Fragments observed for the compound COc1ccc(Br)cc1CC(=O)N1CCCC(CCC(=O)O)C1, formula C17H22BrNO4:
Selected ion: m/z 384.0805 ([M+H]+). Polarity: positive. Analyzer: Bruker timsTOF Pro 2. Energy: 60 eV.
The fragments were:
m/e, Intensity %, annotation
81.0586, 3, C5H7N+
89.0398, 9, C7H5+
90.0474, 20, C7H6+
91.0555, 6, C7H7+
92.0632, 5, C7H8+
96.0817, 57, C6H10N+
112.1131, 2, C7H14N+
140.1077, 11, C8H14NO+
168.9655, 100, C7H6Br+
170.9816, 5, C7H8Br+
196.9715, 2, 
198.9759, 22, C8H8BrO+
